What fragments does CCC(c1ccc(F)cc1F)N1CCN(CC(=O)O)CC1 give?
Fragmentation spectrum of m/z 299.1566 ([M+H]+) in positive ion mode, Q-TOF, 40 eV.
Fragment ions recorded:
high (over 30%): 127.0361. mid (5 to 30%): 99.0921. low (up to 5%): 145.0979, 155.0674.
CCS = 166.1
